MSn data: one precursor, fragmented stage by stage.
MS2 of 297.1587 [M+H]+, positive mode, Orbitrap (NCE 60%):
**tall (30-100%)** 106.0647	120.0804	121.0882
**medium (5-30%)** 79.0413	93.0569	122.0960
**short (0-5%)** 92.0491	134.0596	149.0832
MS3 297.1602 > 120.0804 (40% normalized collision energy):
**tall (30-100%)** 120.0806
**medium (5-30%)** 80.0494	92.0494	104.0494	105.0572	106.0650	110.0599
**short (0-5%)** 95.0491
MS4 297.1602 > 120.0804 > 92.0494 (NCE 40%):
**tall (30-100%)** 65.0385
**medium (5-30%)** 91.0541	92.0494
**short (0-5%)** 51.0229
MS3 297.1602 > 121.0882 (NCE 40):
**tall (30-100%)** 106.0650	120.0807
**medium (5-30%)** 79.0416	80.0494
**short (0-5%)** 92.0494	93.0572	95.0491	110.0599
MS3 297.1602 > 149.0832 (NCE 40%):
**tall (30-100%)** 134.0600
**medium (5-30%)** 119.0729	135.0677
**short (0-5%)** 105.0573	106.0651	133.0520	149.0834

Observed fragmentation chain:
C18H21N2O2+ -(C10H11NO2)-> C8H10N+ -(C2H4)-> C6H6N+
C18H21N2O2+ -(C10H10NO2)-> C8H11N+
C18H21N2O2+ -(C9H10NO)-> C9H11NO+
Formula	C18H20N2O2
Smiles	COc1ccc2c(c1)CCN2C(=O)C(C)(C)c1cccnc1
